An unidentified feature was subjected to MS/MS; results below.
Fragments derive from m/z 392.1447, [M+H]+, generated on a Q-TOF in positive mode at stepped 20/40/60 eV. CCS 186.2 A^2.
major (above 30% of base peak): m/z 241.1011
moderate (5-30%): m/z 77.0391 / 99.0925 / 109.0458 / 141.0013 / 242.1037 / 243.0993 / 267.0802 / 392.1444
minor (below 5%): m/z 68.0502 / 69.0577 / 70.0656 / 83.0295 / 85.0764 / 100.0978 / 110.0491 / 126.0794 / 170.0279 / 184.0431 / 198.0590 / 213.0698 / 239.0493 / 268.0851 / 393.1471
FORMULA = C19H22FN3O3S
GROUPS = sulfonamide, urea, benzene ring, aryl fluoride
SMILES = O=C(NCc1ccc(F)cc1)N1CCCN(S(=O)(=O)c2ccccc2)CC1
